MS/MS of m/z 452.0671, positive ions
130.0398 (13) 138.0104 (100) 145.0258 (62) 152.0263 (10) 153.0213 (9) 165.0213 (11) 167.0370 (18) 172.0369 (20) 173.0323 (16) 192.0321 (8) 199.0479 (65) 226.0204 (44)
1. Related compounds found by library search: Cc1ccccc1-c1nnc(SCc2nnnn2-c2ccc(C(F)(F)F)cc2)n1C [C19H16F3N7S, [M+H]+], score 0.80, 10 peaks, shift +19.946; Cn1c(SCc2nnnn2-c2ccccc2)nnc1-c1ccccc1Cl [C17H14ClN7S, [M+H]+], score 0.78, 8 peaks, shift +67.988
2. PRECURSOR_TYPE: [M+H]+
3. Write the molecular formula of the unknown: C18H13ClF3N7S
4. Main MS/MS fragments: 226.0204 C9H9ClN3S+; 192.0321 C9H7ClN3+; 145.0258 C7H4F3+; 130.0398 C7H4N3+
5. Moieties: thioether, benzene ring, trifluoromethyl, aryl chloride
6. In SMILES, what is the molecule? n1nc(CSc2nnc(-c3ccccc3Cl)n2C)n(-c2ccc(C(F)(F)F)cc2)n1
7. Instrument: Orbitrap ID-X
8. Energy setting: NCE 60%
